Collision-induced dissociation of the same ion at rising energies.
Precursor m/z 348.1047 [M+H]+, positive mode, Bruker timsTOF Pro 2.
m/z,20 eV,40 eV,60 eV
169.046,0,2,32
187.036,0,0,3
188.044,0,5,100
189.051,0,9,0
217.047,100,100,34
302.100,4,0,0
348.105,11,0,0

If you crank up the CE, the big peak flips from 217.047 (C13H7F2O+) to 188.044 (C12H6F2+).
Question: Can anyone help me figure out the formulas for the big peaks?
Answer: 217.047 C13H7F2O+, 188.044 C12H6F2+
Question: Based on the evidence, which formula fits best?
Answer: C18H15F2NO4
Question: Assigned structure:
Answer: O=C(O)C1CN(C(=O)c2ccc(-c3ccc(F)cc3)cc2F)CCO1
